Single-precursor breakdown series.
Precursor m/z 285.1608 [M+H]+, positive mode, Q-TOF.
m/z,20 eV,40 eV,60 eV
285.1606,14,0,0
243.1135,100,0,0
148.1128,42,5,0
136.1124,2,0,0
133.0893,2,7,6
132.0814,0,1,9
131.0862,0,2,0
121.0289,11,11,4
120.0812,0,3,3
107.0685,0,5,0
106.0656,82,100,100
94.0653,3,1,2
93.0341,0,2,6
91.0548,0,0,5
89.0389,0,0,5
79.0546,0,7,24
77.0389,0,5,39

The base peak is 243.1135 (C14H15N2O2+) when the collision energy is low and 106.0656 (C7H8N+) when it is high.
FRAGMENTS: 243.1135 C14H15N2O2+, 148.1128 C10H14N+, 121.0289 C7H5O2+, 106.0656 C7H8N+, 79.0546 C6H7+, 77.0389 C6H5+
FORMULA: C17H20N2O2
SMILES: CC(C)Nc1cccc(CNC(=O)c2cccc(O)c2)c1
NAME: 3-hydroxy-N-({3-[(propan-2-yl)amino]phenyl}methyl)benzamide
